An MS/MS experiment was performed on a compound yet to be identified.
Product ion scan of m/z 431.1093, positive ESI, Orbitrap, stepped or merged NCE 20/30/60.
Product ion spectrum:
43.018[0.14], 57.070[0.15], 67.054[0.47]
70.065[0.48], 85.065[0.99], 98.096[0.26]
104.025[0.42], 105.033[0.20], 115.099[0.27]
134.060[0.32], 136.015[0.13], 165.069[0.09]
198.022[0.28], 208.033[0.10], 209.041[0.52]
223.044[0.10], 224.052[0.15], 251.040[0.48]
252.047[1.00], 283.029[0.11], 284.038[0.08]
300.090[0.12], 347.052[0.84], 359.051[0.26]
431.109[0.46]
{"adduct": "[M+H]+", "formula": "C21H22N2O4S2", "groups": "amide; sulfonamide; benzene ring; thiophene", "smiles": "C1(CN(C)S(=O)(=O)c2ccc(C(=O)Nc3ccc4sccc4c3)cc2)CCCO1"}
